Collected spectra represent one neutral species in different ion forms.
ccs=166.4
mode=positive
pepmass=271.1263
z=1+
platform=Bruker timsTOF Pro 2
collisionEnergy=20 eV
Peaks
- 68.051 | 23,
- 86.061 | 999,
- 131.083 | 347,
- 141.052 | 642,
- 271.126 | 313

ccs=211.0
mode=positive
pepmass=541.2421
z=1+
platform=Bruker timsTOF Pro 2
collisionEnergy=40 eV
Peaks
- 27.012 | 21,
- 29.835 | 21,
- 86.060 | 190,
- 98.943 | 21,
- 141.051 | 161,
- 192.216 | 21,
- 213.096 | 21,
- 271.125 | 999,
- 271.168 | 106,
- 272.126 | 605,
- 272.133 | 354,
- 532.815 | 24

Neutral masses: 270.1190 from 271.1263 as [M+H]+, 270.1174 from 541.2421 as [2M+H]+.
Question: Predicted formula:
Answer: C13H16F2N2O2
Question: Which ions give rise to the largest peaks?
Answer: from the [2M+H]+ precursor, 271.125 C13H17F2N2O2+, 141.051 C8H7F2+, 86.060 C4H8NO+
Question: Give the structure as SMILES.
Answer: CC(NC(=O)C1CC(O)CN1)c1ccc(F)c(F)c1
